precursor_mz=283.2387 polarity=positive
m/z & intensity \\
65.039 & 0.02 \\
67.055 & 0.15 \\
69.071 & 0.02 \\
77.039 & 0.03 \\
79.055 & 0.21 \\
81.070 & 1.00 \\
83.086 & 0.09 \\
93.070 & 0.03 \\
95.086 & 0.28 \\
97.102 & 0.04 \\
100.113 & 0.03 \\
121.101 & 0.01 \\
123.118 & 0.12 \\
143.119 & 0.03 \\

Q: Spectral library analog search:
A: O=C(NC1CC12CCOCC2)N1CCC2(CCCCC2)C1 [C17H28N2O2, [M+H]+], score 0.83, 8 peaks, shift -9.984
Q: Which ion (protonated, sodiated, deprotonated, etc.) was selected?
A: [M+H]+
Q: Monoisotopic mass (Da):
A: 282.2307
Q: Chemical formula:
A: C16H30N2O2
Q: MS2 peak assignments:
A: 123.118 C9H15+, 100.113 C6H14N+, 97.102 C7H13+, 95.086 C7H11+, 83.086 C6H11+, 81.070 C6H9+, 79.055 C6H7+, 67.055 C5H7+
Q: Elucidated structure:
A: C(C)(CCO)C1(CNC(=O)NC2CCCCC2)CCC1
Q: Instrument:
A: Bruker timsTOF Pro 2
Q: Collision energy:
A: 40 eV
Q: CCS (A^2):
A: 172.8
